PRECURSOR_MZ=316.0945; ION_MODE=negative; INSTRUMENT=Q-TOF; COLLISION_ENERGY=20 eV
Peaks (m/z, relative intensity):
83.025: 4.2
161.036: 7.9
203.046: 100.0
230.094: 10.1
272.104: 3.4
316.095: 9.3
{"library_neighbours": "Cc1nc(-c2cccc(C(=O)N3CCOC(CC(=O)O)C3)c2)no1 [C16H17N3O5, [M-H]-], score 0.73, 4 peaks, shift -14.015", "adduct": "[M-H]-", "neutral_mass": "317.1012", "formula": "C15H15N3O5", "precursor_ion": "C15H14N3O5-", "fragments": "272.104 C14H14N3O3-; 230.094 C12H12N3O2-; 83.025 C3H3N2O-", "neutral_losses": "CO2 (carbon dioxide) to 272.104", "groups": "carboxylic acid, amide, benzene ring, morpholine", "smiles": "Cc1nc(-c2cccc(C(=O)N3CCOCC3C(=O)O)c2)no1"}
